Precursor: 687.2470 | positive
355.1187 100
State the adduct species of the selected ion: [2M+Na]+
Give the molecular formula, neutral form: C16H17FN4O3
MS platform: Bruker timsTOF Pro 2
Energy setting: 20 eV
Collision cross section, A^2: 244.2
